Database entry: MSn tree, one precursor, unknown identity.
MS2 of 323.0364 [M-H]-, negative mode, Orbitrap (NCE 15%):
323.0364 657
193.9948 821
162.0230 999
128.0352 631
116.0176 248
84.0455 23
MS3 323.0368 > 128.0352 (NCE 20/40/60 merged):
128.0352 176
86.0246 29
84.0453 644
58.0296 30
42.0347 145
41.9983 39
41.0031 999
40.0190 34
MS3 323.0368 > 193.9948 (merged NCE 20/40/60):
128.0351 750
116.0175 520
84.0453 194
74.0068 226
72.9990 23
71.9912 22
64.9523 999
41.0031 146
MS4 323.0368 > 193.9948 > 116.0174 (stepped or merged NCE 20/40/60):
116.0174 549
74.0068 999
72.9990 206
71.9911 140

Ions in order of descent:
C10H15N2O6S2- -(C5H9NO3S2)-> C5H6NO3-
C10H15N2O6S2- -(C5H7NO3)-> C5H8NO3S2- -(CH2O2S)-> C4H6NOS-
FORMULA: C10H16N2O6S2
SMILES: CC(=O)NC(CSSCC(NC(C)=O)C(=O)O)C(=O)O
NAME: N,N'-Diacetyl-L-cystine
